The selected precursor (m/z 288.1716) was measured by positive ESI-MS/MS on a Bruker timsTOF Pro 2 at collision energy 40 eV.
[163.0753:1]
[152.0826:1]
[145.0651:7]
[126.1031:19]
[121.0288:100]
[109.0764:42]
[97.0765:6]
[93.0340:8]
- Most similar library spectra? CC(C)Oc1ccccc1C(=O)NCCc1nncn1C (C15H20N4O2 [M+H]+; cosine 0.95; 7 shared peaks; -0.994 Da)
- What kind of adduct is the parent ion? [M+H]+
- Which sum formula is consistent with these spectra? C16H21N3O2
- Exercise: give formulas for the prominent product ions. 126.1031 C6H12N3+, 121.0288 C7H5O2+, 109.0764 C6H9N2+
- Annotation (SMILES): n1ccn(C)c1CCNC(=O)c1ccccc1OC(C)C
